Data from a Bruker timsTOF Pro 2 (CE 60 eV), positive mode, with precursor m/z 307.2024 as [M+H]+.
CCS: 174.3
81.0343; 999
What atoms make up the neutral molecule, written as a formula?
C17H26N2O3
Determine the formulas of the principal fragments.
81.0343 C5H5O+
Rings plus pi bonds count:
6
Proposed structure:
O=C(NCC1CCCO1)N(Cc1ccoc1)C1CCCCC1
